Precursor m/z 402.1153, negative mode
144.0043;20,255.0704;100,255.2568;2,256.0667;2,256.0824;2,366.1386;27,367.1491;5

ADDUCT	[M+Cl]-
FORMULA	C18H23ClFN3O2
SMILES	c1(NC(=O)C2CCCN(C(=O)NC3CCCC3)C2)ccc(F)c(Cl)c1
INSTRUMENT	Bruker timsTOF Pro 2
COLLISION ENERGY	stepped 20/40/60 eV
CCS	195.1
